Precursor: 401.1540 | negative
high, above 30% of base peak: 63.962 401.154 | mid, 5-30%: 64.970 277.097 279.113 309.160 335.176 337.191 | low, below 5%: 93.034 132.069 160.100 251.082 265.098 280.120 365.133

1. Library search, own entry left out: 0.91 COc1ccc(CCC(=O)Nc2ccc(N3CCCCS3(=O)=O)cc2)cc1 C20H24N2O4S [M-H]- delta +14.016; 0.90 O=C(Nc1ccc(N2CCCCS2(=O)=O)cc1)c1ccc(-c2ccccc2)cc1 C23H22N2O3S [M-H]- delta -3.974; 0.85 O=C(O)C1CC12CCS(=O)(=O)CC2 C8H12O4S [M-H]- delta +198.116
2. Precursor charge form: [M-H]-
3. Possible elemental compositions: C21H26N2O4S (-0.1 ppm), C16H29F2O7P (-1.5 ppm), C13H26Cl2F2N8 (-3.2 ppm), C21H29ClF2OS (+4.2 ppm); 70 CHNOPSFCl formulas within 5 ppm
4. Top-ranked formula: C21H26N2O4S
5. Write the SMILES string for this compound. CCCCOc1ccc(C(=O)Nc2ccc(N3CCCCS3(=O)=O)cc2)cc1
6. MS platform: Orbitrap ID-X
7. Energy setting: merged NCE 20/30/60
